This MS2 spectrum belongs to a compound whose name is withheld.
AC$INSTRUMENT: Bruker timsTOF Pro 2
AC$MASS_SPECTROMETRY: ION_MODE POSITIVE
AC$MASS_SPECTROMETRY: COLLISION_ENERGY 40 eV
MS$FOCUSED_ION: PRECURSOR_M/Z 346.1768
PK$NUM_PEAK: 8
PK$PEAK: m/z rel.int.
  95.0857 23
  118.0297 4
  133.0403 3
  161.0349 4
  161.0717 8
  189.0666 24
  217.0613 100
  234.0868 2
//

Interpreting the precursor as [M+H]+ gives M = 346.1768 - 1.0073, i.e. 345.1695 Da.
Candidates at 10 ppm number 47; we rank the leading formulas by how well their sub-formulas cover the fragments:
C18H23N3O4 +1.9 ppm, 100%
C17H26F2NO2P +7.5 ppm, 98%
C14H27F3NO3P +4.2 ppm, 96%
C16H28NO5P -2.9 ppm, 92%
C17H28ClNO4 -3.4 ppm, 92%
Coverage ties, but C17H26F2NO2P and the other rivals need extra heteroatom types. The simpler C18H23N3O4 is right (+1.9 ppm; RDBE 9).
Explaining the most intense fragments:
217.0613 C11H9N2O3+, loss of C7H15NO
189.0666 C10H9N2O2+, loss of C8H15NO2
161.0717 C9H9N2O+, loss of C9H15NO3
161.0349 C8H5N2O2+, loss of C10H19NO2
133.0403 C7H5N2O+, loss of C11H19NO3
95.0857 C7H11+, loss of C11H13N3O4
Annotated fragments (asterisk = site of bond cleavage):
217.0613 *C(=O)c1ccc2c(=O)n(CC)c(=O)[nH]c2c1
189.0666 *c1ccc2c(=O)n(CC)c(=O)[nH]c2c1
161.0349 *c1ccc2c(=O)n(*)c(=O)[nH]c2c1
Assigned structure CCn1c(=O)[nH]c2cc(C(=O)NCC3CCC(C)(C)O3)ccc2c1=O; molecular formula C18H23N3O4.
